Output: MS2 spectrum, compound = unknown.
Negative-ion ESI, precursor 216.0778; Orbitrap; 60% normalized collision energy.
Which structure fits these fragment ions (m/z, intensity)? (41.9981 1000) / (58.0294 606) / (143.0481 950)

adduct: [M-H]-
formula: C11H11N3O2
smiles: CCNc1ncnc2cc(C(=O)O)ccc12
